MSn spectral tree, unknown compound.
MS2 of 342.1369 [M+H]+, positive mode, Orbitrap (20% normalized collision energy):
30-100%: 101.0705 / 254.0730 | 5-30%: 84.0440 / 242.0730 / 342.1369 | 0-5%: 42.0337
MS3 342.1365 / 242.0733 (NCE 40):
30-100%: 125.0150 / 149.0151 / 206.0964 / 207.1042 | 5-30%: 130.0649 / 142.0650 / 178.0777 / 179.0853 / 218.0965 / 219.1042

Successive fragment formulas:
C19H21ClN3O+, minus C4H8N2O gives C15H13ClN+
What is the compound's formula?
C19H20ClN3O
Please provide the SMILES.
C(N)(=O)CCNCC(c1ccccc1Cl)c1c[nH]c2ccccc12
